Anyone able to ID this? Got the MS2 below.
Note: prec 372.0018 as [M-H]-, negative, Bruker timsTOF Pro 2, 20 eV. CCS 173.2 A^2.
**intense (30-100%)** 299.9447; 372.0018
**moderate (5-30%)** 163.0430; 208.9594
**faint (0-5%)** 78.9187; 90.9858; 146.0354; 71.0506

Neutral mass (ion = [M-H]-): 372.0018 + 1.0073 = 373.0091 Da.
Elemental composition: C13H16BrN3O3S, -1.3 ppm, RDBE 7.
Proposed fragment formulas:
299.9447 C9H7BrN3O2S-, loss of C4H8O
163.0430 C6H11O3S-, loss of C7H4BrN3
Fragment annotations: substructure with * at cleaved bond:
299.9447 *CCS(=O)(=O)Nc1ncc2[nH]ccc2c1Br
163.0430 *S(=O)(=O)CCOCC1CC1
The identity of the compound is O=S(=O)(CCOCC1CC1)Nc1ncc2[nH]ccc2c1Br, formula C13H16BrN3O3S.
